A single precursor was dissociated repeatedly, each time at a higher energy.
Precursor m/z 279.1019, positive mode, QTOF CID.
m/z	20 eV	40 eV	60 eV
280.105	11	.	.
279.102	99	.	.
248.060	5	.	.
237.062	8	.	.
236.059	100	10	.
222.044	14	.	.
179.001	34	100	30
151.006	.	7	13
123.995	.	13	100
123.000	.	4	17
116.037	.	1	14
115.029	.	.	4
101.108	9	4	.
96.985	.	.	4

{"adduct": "[M+H]+", "fragments": "236.059 C11H11ClN3O+; 222.044 C10H9ClN3O+; 179.001 C8H4ClN2O+; 151.006 C7H4ClN2+; 116.037 C7H4N2+", "formula": "C13H15ClN4O", "smiles": "CN1CCN(C(=O)c2n[nH]c3ccc(Cl)cc23)CC1"}
